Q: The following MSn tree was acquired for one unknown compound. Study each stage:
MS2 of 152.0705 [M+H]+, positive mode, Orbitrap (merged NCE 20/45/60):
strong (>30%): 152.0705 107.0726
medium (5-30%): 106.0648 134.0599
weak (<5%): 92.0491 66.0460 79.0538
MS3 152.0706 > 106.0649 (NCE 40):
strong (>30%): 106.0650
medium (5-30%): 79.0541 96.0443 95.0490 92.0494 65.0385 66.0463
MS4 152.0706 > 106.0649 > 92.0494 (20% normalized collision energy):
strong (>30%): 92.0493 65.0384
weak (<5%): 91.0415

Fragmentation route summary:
C8H10NO2+ -(CH2O2)-> C7H8N+ -(CH2)-> C6H6N+
{"formula": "C8H9NO2", "smiles": "Cc1ncccc1CC(=O)O"}
